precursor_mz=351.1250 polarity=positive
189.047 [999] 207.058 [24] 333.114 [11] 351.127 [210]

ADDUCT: [M+H]+
FORMULA: C19H15FN4O2
RDBE: 14
SMILES: O=C1CCc2ccc(NC(=O)c3ccn(-c4ccccc4F)n3)cc2N1
NAME: 1-(2-fluorophenyl)-N-(2-oxo-1,2,3,4-tetrahydroquinolin-7-yl)-1H-pyrazole-3-carboxamide
INSTRUMENT: Bruker timsTOF Pro 2
COLLISION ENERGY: 20 eV
CCS: 190.9
